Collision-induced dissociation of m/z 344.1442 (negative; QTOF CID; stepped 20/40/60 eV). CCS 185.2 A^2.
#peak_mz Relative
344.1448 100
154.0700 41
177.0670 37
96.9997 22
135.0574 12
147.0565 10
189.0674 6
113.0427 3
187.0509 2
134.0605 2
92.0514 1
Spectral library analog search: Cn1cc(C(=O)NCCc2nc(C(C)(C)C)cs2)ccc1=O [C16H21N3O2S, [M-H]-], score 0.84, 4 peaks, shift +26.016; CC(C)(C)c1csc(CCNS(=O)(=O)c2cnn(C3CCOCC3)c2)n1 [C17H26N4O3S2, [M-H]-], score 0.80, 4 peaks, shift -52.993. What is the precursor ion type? [M-H]-. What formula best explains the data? C18H23N3O2S. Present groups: amide, benzene ring, thiazole. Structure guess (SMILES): CC(=O)Nc1cccc(C(=O)NCCc2nc(C(C)(C)C)cs2)c1.
